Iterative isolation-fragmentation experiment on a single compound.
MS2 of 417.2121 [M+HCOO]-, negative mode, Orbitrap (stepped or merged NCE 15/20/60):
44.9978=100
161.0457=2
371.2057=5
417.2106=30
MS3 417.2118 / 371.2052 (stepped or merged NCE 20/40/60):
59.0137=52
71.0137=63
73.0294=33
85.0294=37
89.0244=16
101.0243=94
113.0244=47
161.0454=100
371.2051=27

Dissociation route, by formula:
C20H33O9-, minus CH2O2 gives C19H31O7-
Molecular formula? C19H32O7. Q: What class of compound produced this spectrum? Lipids and lipid-like molecules / Prenol lipids. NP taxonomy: Terpenoids / Apocarotenoids. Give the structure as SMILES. O1C(CO)C(O)C(O)C(O)C1OC1CC(C)C(C=CC(C)=O)C(C)(C)C1. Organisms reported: Alangium premnifolium.
